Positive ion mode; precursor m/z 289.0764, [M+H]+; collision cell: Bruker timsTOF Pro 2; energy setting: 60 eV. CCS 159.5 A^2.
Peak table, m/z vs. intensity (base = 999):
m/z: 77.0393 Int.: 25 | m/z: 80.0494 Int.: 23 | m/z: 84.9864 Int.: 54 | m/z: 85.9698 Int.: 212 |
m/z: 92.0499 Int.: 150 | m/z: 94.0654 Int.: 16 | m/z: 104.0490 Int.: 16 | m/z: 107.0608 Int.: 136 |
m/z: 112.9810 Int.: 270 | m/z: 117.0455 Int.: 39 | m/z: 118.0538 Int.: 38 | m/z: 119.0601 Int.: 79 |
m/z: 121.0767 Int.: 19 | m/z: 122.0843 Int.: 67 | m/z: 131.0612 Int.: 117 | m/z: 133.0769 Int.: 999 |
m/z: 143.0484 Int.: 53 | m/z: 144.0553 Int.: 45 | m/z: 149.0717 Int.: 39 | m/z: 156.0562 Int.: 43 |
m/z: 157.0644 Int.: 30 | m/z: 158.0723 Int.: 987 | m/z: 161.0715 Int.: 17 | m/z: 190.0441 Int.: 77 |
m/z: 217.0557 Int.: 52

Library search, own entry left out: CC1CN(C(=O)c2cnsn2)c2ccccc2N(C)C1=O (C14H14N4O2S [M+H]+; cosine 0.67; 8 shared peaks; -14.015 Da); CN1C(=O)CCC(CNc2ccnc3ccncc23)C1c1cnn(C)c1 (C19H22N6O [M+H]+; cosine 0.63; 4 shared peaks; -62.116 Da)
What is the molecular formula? C13H12N4O2S
Report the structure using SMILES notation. CN1C(=O)CCN(C(=O)c2cnsn2)c2ccccc21
